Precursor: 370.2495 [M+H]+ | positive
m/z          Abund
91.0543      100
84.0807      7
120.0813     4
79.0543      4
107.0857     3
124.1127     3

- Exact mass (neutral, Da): 369.2416
- Which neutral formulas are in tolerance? C14H33ClFN7O (+0.8 ppm), C19H32FN3O3 (-1.5 ppm), C22H31N3O2 (+1.6 ppm), C16H33F2N3O4 (-4.6 ppm), C17H29F2N7 (-8.2 ppm); 32 CHNOPSFCl formulas within 10 ppm
- What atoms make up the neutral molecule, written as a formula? C22H31N3O2
- Formula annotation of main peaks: 120.0813 C8H10N+, 91.0543 C7H7+, 84.0807 C5H10N+, 79.0543 C6H7+
- Total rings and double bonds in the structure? 9
- Give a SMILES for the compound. CC1(O)CC2CC1CC2NC(=O)NC1C2CCC1N(Cc1ccccc1)C2
- Which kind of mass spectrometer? Bruker timsTOF Pro 2
- Which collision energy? 60 eV
- Collision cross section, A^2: 187.5
